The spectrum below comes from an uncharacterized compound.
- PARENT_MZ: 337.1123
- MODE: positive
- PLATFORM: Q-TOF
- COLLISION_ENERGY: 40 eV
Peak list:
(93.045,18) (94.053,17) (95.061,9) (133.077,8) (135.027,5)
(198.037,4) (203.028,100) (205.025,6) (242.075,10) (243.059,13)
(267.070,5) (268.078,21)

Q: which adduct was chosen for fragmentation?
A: [M+H]+
Q: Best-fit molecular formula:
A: C18H16N4OS
Q: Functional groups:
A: amide; benzene ring; thiazole; pyrimidine
Q: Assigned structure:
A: C=CCN(C(=O)c1cc(C)ncn1)c1nc(-c2ccccc2)cs1
Q: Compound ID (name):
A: 6-methyl-N-(4-phenyl-1,3-thiazol-2-yl)-N-(prop-2-en-1-yl)pyrimidine-4-carboxamide
